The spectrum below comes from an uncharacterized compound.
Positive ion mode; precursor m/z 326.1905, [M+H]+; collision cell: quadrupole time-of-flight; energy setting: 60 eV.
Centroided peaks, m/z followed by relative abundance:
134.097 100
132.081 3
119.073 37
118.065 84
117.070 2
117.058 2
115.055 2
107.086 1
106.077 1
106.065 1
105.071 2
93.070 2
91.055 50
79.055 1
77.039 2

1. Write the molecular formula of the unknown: C16H27N3O2S
2. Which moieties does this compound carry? tertiary amine; aniline nitrogen; sulfonamide; benzene ring; piperidine
3. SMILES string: C(NS(C)(=O)=O)C1CCCCN1Cc1ccccc1N(C)C
